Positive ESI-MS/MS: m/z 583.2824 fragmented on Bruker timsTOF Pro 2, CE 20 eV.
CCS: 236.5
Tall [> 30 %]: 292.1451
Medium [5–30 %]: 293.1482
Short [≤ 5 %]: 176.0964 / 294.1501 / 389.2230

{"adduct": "[2M+H]+", "formula": "C18H17N3O", "fragments": "292.1451 C18H18N3O+"}
